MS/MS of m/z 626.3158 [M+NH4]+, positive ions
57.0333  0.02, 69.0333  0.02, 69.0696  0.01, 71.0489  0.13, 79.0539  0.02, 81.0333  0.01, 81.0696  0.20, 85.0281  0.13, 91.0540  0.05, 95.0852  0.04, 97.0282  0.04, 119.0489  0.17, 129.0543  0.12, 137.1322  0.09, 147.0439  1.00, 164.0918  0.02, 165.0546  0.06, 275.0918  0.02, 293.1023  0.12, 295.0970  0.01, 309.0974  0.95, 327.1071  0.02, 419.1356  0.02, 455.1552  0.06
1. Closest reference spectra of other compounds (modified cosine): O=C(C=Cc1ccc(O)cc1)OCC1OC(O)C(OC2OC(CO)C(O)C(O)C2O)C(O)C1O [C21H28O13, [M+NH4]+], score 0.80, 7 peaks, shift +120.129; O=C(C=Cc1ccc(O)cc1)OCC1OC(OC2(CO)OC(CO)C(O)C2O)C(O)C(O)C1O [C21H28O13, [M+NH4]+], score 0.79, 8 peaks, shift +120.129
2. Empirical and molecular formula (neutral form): C31H44O12
3. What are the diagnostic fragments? 147.0439 = coumaroyl acylium, 91.0540 = benzyl/tropylium
4. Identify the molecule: ligurobustoside C
5. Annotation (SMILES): CC(C)=CCCC(C)=CCOC1OC(CO)C(OC(=O)C=Cc2ccc(O)cc2)C(OC2OC(C)C(O)C(O)C2O)C1O
6. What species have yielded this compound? Ligustrum robustum, Ligustrum pricei
7. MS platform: Orbitrap ID-X
8. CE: NCE 15/20/60 merged
